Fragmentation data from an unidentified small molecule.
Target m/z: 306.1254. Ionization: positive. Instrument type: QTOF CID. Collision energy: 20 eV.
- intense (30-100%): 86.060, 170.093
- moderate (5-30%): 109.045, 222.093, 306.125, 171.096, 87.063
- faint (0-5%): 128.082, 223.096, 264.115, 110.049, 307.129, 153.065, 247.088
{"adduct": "[M+H]+", "neutral_mass": "305.1176", "precursor_ion": "C15H17FN3O3+", "fragments": "222.093 C12H13FNO2+; 128.082 C5H10N3O+; 109.045 C7H6F+; 86.060 C4H8NO+", "diagnostic_ions": "109.045 = fluorobenzyl", "formula": "C15H16FN3O3", "rdbe": "9", "groups": "amide; benzene ring; morpholine; aryl fluoride", "smiles": "Cc1nc(C2COCCN2C(=O)Cc2ccccc2F)no1"}
